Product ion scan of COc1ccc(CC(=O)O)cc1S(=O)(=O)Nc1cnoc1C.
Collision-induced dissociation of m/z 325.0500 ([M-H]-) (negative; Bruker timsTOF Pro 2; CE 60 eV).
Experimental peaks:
HIGH [30-100%]: 105.034 [C7H5O-],119.049 [C8H7O-],154.010 [C7H6O2S-]
MID [5-30%]: 79.017,105.987,148.996,171.008
